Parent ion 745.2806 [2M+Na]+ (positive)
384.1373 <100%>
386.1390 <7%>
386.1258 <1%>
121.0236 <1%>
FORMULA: C18H23N3O3S
INSTRUMENT: Bruker timsTOF Pro 2
COLLISION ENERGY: 40 eV
CCS: 282.3
